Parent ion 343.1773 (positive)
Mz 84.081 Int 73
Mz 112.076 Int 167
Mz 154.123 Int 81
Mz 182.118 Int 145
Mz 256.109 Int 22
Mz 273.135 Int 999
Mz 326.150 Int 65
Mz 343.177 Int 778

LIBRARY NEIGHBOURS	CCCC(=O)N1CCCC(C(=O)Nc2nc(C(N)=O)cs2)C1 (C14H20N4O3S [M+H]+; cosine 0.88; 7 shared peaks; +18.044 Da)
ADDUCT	[M+H]+
CANDIDATE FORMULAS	C18H22N4O3 (+2.4 ppm), C13H22F4N4O2 (+6.2 ppm), C13H31ClN4S2 (+6.3 ppm), C17H26O7 (+6.3 ppm), C11H19FN10O2 (+6.9 ppm); 46 CHNOPSFCl formulas within 10 ppm
FORMULA	C18H22N4O3
FRAGMENTS	326.150 C18H20N3O3+; 273.135 C14H17N4O2+; 154.123 C9H16NO+; 112.076 C6H10NO+; 84.081 C5H10N+
NEUTRAL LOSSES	H3N (ammonia) to 326.150
RDBE	10
SMILES	CCCC(=O)N1CCCC(c2nc(-c3ccc(C(N)=O)cc3)no2)C1
INSTRUMENT	Bruker timsTOF Pro 2
COLLISION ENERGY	20 eV
CCS	183.8
